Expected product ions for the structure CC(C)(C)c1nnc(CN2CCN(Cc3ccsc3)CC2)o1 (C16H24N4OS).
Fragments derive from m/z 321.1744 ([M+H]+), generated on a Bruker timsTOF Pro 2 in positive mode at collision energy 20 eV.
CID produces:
STRONG (> 30 %): 195.096 [C10H15N2S+], 321.175 [C16H25N4OS+] | MEDIUM (5–30 %): 99.092 [C5H11N2+], 197.093 | WEAK (≤ 5 %): 97.011 [C5H5S+]
Ion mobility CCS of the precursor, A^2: 178.0
